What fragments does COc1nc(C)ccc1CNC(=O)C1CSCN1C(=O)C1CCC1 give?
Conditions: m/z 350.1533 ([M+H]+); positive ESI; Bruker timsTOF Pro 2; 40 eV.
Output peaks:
77.0386:5 79.0541:5 83.0492:16 88.0218:13 106.0655:78 108.0813:14 122.0605:16 136.0764:100
CCS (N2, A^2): 177.2
